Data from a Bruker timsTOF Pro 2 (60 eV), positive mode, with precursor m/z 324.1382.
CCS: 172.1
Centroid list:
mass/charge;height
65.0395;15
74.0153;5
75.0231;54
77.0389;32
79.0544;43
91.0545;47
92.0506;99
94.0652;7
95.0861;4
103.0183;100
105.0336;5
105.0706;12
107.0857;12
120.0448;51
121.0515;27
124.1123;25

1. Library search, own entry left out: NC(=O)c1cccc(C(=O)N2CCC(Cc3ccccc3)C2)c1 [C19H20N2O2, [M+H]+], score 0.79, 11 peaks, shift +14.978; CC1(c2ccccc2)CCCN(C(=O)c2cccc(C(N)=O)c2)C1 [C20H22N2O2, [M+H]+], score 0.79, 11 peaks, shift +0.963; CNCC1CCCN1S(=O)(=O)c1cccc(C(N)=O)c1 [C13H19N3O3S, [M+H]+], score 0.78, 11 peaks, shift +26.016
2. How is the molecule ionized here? [M+H]+
3. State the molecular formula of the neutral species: C15H21N3O3S
4. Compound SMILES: C(N)C12CCC(CC1)CN2S(=O)(=O)c1cccc(C(N)=O)c1
